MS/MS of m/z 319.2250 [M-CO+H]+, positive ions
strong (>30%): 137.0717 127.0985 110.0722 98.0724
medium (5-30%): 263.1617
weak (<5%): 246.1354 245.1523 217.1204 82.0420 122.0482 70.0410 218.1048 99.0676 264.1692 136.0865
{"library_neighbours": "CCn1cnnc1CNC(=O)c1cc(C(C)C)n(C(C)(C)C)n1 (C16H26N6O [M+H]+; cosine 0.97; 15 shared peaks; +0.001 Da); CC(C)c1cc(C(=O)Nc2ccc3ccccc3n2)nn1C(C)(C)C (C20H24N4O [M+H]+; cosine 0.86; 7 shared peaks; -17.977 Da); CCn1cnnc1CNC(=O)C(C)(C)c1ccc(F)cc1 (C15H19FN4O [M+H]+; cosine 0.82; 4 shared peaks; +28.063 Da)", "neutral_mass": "346.2117", "candidate_formulas": "C17H26N6O2 (+2.6 ppm), C19H35ClOS (+8.4 ppm), C22H26N4 (-9.0 ppm); 28 CHNOPSFCl formulas within 10 ppm", "formula": "C17H26N6O2", "fragments": "263.1617 C12H19N6O+; 246.1354 C12H16N5O+; 245.1523 C12H17N6+; 137.0717 C7H9N2O+", "smiles": "CCNC(=O)C1CCCN(c2nc3c(cnn3C(C)(C)C)c(=O)[nH]2)C1", "instrument": "Bruker timsTOF Pro 2", "collision_energy": "40 eV", "ccs": "187.6"}
